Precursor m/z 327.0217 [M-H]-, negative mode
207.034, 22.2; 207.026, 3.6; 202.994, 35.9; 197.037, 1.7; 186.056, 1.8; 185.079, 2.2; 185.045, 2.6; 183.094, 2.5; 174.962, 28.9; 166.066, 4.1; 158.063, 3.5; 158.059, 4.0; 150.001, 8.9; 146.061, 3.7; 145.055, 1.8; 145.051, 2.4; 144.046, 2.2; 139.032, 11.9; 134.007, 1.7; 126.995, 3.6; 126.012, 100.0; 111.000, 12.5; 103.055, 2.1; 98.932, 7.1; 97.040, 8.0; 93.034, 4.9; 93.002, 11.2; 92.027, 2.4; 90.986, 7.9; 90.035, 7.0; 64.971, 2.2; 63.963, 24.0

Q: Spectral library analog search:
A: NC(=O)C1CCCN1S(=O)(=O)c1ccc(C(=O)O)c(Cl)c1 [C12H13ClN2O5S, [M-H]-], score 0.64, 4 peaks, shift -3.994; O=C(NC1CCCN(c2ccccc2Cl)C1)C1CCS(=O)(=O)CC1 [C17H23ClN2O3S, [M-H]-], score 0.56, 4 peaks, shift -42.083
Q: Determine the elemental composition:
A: C13H13ClN2O4S
Q: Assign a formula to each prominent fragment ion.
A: 202.994 C8H8ClO2S-; 174.962 C6H4ClO2S-; 111.000 C6H4Cl-; 93.002 C2H5O2S-; 63.963 O2S-
Q: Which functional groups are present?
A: amide, sulfone, benzene ring, aryl chloride
Q: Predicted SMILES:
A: Cc1cc(NC(=O)C(C)S(=O)(=O)c2ccccc2Cl)on1
Q: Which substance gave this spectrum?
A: 2-(2-chlorobenzenesulfonyl)-N-(3-methyl-1,2-oxazol-5-yl)propanamide
Q: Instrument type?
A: Bruker timsTOF Pro 2
Q: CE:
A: 40 eV
Q: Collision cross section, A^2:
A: 165.7
